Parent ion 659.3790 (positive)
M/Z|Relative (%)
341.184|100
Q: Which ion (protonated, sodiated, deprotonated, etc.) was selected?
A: [2M+Na]+
Q: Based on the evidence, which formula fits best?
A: C18H26N2O3
Q: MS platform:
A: Bruker timsTOF Pro 2
Q: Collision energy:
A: 40 eV
Q: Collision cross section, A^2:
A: 260.1
